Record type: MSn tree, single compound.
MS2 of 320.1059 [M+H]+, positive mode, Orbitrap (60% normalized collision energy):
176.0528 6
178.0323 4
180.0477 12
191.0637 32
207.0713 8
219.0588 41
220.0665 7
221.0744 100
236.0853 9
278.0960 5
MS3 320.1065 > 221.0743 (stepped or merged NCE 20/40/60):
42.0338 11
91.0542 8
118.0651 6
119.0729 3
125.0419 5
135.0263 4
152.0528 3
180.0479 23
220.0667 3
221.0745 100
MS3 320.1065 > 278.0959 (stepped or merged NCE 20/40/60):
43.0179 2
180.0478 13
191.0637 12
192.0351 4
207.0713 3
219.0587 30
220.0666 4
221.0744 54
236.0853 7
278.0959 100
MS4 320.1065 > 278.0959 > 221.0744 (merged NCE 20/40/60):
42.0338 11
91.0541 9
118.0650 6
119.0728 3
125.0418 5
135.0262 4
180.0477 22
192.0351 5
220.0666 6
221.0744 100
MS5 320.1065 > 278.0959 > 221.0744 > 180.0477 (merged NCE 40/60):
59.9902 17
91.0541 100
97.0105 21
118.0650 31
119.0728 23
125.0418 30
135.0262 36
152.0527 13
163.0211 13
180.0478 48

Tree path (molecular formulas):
C15H18N3O3S+ -(C4H5NO2)-> C11H13N2OS+
C15H18N3O3S+ -(C2H2O)-> C13H16N3O2S+ -(C2H3NO)-> C11H13N2OS+ -(C2H3N)-> C9H10NOS+
From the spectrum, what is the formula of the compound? C15H17N3O3S
Q: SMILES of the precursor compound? CC(=O)N(C(C)=O)n1c(C)nc2sc3c(c2c1=O)CCCC3
